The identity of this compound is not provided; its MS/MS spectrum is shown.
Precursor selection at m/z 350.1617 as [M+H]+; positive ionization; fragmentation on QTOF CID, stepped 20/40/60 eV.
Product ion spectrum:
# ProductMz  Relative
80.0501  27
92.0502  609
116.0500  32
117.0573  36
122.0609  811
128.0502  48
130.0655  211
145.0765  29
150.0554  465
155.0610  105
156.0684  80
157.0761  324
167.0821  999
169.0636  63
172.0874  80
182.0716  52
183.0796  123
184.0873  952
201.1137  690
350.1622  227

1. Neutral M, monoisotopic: 349.1539
2. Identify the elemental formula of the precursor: C19H20N5O2+
3. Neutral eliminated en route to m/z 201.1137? C8H7NO2
4. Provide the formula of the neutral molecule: C19H19N5O2
5. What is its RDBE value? 13
6. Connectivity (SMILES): COc1cccnc1CC(=O)N1CCc2nc[nH]c2C1c1cccnc1
